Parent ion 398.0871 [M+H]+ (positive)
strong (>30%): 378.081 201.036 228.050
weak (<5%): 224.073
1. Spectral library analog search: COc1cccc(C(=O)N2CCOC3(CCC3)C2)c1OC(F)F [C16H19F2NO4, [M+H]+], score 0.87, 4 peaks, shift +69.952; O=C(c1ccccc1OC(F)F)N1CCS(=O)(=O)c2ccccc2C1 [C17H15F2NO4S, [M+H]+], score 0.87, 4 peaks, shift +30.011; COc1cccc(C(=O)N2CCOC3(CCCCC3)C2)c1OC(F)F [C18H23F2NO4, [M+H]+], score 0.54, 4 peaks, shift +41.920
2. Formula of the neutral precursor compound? C18H17F2NO5S
3. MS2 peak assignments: 378.081 C18H17FNO5S+; 201.036 C9H7F2O3+
4. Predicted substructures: amide; sulfone; methoxy; benzene ring
5. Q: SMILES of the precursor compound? COc1cccc(C(=O)N2CCS(=O)(=O)c3ccccc3C2)c1OC(F)F
6. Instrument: Bruker timsTOF Pro 2
7. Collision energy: 20 eV
8. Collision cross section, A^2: 180.9
